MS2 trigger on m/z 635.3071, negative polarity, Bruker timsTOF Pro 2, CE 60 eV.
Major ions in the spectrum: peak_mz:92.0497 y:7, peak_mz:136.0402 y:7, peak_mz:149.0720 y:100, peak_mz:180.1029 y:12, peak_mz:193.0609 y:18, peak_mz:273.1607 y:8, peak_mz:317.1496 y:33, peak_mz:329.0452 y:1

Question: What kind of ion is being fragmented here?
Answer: [2M-H]-
Question: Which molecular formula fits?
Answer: C17H22N2O4
Question: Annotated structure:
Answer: O=C(CCC1CCCC1)NCC(=O)Nc1cccc(C(=O)O)c1
